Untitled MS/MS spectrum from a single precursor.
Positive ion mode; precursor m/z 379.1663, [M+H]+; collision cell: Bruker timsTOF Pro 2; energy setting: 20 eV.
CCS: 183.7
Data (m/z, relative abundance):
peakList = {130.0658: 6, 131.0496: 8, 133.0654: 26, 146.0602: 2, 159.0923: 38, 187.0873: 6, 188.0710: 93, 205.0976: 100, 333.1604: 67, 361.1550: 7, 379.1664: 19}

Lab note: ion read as [M+H]+, so M = 379.1663 - 1.0073 = 378.1590 Da.
Mass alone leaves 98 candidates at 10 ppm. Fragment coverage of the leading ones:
C19H23FN2O5 -0.2 ppm, 98%
C15H22N8O2S +1.0 ppm, 100%
C22H22N2O4 +2.8 ppm, 100%
C12H20F2N8O4 +3.9 ppm, 98%
Tie-break: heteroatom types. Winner C22H22N2O4 (+2.8 ppm, RDBE 13); runner-up C15H22N8O2S needs more element kinds.
Consistent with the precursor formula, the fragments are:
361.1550 C22H21N2O3+, loss of water (H2O)
333.1604 C21H21N2O2+, loss of formic acid (or H2O + CO) (CH2O2)
205.0976 C11H13N2O2+, loss of C11H10O2
188.0710 C11H10NO2+, loss of C11H13NO2
159.0923 C10H11N2+, loss of C12H12O4; tryptophan immonium
133.0654 C9H9O+, loss of C13H14N2O3
131.0496 C9H7O+, loss of C13H16N2O3
Substructure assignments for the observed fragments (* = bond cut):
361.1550 *C(=O)C(Cc1c[nH]c2ccccc12)NC(=O)CC1CCOc2ccccc21
333.1604 *C(Cc1c[nH]c2ccccc12)NC(=O)CC1CCOc2ccccc21
205.0976 *NC(Cc1c[nH]c2ccccc12)C(=O)O
188.0710 *C(Cc1c[nH]c2ccccc12)C(=O)O
Answer: 2-[2-(3,4-dihydro-2H-1-benzopyran-4-yl)acetamido]-3-(1H-indol-3-yl)propanoic acid; C22H22N2O4; O=C(CC1CCOc2ccccc21)NC(Cc1c[nH]c2ccccc12)C(=O)O
